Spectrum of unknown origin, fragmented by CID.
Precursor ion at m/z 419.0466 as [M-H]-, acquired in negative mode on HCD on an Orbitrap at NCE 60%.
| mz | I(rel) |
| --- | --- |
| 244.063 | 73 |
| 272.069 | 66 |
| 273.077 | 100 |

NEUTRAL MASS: 420.0545
PRECURSOR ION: C22H13Cl2N4O-
FRAGMENTS: 273.077 C16H9N4O-
FORMULA: C22H14Cl2N4O
RDBE: 17
GROUPS: amide; benzene ring; indole; pyrazole; aryl chloride
SMILES: O=C(Nc1ccc2[nH]nc(-c3ccc4[nH]ccc4c3)c2c1)c1c(Cl)cccc1Cl
NAME: MD2-TLR4-IN-1
